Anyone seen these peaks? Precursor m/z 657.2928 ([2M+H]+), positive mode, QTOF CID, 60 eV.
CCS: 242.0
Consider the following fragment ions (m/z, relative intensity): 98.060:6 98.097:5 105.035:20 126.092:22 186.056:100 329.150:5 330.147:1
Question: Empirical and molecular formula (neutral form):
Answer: C18H20N2O4
Question: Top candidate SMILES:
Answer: CCN1CC(COC(=O)c2c(C)noc2-c2ccccc2)CC1=O
Question: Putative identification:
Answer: (1-ethyl-5-oxopyrrolidin-3-yl)methyl 3-methyl-5-phenyl-1,2-oxazole-4-carboxylate
